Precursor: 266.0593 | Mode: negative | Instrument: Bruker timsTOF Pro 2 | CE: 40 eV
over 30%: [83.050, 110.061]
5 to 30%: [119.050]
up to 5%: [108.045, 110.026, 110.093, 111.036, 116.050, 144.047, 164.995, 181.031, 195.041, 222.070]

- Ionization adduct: [M-H]-
- Calculate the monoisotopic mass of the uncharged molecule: 267.0662
- Which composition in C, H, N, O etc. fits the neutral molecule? C13H14ClNO3
- Canonical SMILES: CC(NC(=O)C1CC1C(=O)O)c1ccccc1Cl
- Compound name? 2-{[1-(2-chlorophenyl)ethyl]carbamoyl}cyclopropane-1-carboxylic acid
